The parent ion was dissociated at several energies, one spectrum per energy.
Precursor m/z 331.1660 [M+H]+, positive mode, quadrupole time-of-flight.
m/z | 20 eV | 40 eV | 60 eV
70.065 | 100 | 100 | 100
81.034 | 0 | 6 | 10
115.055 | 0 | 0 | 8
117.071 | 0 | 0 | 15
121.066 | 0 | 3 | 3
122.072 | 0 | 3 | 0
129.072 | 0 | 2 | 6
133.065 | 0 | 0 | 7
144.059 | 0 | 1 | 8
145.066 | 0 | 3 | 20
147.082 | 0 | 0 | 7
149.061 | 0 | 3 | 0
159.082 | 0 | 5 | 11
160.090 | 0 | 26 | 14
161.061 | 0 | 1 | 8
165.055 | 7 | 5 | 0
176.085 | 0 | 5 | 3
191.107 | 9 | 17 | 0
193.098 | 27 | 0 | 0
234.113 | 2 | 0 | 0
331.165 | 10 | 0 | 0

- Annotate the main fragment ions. 193.098 C10H13N2O2+; 191.107 C12H15O2+; 160.090 C11H12O+; 159.082 C11H11O+; 145.066 C10H9O+; 117.071 C9H9+; 70.065 C4H8N+
- Which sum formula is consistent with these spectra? C18H22N2O4
- Proposed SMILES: COc1ccc(C2CCCN2C(=O)NCc2ccoc2)cc1OC
- Annotated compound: 2-(3,4-dimethoxyphenyl)-N-[(furan-3-yl)methyl]pyrrolidine-1-carboxamide
